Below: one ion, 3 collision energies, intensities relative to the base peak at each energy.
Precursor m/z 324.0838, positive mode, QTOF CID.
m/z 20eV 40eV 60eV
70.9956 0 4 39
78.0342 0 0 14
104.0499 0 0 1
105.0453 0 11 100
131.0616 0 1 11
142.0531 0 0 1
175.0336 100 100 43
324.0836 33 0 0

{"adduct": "[M+H]+", "fragments": "175.0336 C9H7N2S+; 78.0342 C5H4N+; 70.9956 C3H3S+", "formula": "C14H17N3O2S2", "smiles": "CC1(NCc2csc(-c3ccccn3)n2)CCS(=O)(=O)C1"}
